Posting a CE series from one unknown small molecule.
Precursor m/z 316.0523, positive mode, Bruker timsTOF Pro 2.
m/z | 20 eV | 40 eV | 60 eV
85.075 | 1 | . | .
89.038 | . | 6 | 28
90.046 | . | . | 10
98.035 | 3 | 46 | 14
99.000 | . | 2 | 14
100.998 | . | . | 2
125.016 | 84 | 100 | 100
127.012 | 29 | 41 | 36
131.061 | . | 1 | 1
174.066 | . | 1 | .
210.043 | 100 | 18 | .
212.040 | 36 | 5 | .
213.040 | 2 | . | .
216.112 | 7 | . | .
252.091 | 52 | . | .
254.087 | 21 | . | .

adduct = [M+H]+
fragments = 125.016 C7H6Cl+; 98.035 C3H4N3O+; 89.038 C7H5+
formula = C12H14ClN3O3S
smiles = CCCn1c(O)nnc1S(=O)(=O)Cc1ccc(Cl)cc1
